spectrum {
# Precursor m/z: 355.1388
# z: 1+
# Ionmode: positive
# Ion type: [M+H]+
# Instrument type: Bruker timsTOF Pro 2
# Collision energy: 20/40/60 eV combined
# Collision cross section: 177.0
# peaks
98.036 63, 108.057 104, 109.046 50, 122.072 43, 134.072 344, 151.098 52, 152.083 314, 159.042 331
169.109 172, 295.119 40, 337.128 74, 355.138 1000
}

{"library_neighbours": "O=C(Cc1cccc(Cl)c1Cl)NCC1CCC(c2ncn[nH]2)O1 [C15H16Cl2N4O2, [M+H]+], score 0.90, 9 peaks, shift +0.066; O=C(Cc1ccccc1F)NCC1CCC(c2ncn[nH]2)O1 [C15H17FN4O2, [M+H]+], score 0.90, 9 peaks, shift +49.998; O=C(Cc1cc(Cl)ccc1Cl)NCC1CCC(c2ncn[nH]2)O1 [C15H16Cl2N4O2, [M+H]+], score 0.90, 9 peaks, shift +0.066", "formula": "C16H17F3N4O2", "rdbe": "9", "smiles": "O=C(Cc1ccccc1C(F)(F)F)NCC1CCC(c2ncn[nH]2)O1"}
